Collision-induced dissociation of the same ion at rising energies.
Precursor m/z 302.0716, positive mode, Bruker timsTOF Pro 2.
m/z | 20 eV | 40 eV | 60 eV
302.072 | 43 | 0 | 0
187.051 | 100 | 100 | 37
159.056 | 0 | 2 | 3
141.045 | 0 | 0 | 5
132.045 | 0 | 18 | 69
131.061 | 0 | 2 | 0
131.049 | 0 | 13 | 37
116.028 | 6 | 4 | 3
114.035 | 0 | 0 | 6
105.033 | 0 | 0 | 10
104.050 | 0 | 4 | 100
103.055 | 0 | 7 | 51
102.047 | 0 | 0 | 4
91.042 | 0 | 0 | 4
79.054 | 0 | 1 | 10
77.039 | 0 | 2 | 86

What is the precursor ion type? [M+H]+
Fragment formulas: 187.051 C10H7N2O2+; 79.054 C6H7+; 77.039 C6H5+
Identify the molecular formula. C13H11N5O2S
Translate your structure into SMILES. Cc1nnc(NC(=O)c2cc(-c3ccccc3O)n[nH]2)s1
